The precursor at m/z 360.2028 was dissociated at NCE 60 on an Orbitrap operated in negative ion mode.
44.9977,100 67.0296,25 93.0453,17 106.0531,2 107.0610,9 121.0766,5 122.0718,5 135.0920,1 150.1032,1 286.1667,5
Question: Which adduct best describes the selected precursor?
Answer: [M+HCOO]-
Question: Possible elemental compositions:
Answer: C17H33NS2 (-2.7 ppm), C17H25N5O (-4.2 ppm), C17H30FNOS (+4.4 ppm); 6 CHNOPSFCl formulas within 5 ppm
Question: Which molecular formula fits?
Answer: C17H25N5O
Question: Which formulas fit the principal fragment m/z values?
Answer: 286.1667 C15H20N5O-, 122.0718 C6H8N3-, 121.0766 C7H9N2-, 107.0610 C6H7N2-, 93.0453 C5H5N2-, 67.0296 C3H3N2-
Question: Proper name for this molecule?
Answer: rac-(1R,2R)-2-{[(5-cyclobutyl-1H-pyrazol-3-yl)methyl]amino}-4-[(1H-pyrazol-1-yl)methyl]cyclopentan-1-ol
Question: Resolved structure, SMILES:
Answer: OC1CC(Cn2cccn2)CC1NCc1cc(C2CCC2)[nH]n1
